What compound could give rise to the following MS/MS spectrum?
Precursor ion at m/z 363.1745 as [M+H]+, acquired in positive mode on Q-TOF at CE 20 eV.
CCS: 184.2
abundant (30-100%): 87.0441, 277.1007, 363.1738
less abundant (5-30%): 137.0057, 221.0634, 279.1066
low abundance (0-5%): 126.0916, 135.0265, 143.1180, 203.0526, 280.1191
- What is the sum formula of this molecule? C19H26N2O3S
- 2D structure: CC(=O)N1CCC(NC(=O)c2ccccc2SCC2CCCO2)CC1
